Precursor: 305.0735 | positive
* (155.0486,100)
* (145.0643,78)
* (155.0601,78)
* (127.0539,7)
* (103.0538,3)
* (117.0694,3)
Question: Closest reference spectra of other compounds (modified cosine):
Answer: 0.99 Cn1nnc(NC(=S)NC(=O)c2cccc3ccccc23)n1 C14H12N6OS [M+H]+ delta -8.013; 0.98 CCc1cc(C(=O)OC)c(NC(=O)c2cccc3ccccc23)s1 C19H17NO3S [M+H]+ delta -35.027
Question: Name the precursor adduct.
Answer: [M+H]+
Question: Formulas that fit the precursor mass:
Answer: C8H16ClF2N4O2P (-1.7 ppm), C18H12N2OS (-2.7 ppm), C7H14F2N4O5S (+3.0 ppm), C9H20O7S2 (+3.9 ppm); 35 CHNOPSFCl formulas within 5 ppm
Question: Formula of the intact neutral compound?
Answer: C18H12N2OS
Question: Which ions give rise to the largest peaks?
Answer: 155.0486 C11H7O+, 127.0539 C10H7+
Question: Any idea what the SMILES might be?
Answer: c1cccc2nc(NC(=O)c3ccc4ccccc4c3)sc12
Question: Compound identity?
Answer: N-(1,3-benzothiazol-2-yl)naphthalene-2-carboxamide
Question: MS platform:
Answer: Orbitrap ID-X
Question: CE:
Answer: NCE 60
